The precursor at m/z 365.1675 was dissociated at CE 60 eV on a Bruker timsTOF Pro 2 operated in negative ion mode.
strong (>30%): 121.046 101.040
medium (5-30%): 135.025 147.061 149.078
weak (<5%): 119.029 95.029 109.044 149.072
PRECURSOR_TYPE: [M-H]-
Monoisotopic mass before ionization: 366.1744
Report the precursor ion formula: C22H22FN2O2-
Which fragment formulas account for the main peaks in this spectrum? 149.078 C10H10F-, 147.061 C10H8F-, 135.025 C8H4FO-, 121.046 C8H6F-, 119.029 C8H4F-, 101.040 C8H5-, 95.029 C6H4F-
What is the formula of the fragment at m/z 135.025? C8H4FO-
The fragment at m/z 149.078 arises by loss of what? C12H12N2O2
Give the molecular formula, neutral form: C22H23FN2O2
Unsaturation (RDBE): 12
Groups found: amide; lactam; benzene ring; aryl fluoride
Best-matching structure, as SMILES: c1ccc(NC(=O)C2(c3cccc(F)c3)CCC2)cc1CN1CCCC1=O
Identified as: 1-(3-fluorophenyl)-N-{3-[(2-oxopyrrolidin-1-yl)methyl]phenyl}cyclobutane-1-carboxamide
